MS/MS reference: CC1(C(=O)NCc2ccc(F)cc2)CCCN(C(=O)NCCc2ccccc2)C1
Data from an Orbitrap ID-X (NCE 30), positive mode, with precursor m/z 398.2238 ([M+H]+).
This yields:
strong (>30%): 220.1331 109.0446 [C7H6F+] 98.0962 [C6H12N+]
medium (5-30%): 398.2251 [C23H29FN3O2+] 277.1353 [C15H18FN2O2+] 273.1606 [C16H21N2O2+] 251.1559 [C14H20FN2O+] 249.1403 [C14H18FN2O+] 245.1653 [C15H21N2O+] 177.0905
weak (<5%): 126.0911 [C7H12NO+] 121.0280
